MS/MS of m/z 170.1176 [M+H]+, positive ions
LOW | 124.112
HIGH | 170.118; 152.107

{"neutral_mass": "169.1103", "formula": "C9H15NO2", "fragments": "152.107 C9H14NO+", "neutral_losses": "H2O (water) to 152.107", "smiles": "O=C(O)C1CC2CCCCN2C1", "instrument": "Orbitrap ID-X", "collision_energy": "NCE 20"}
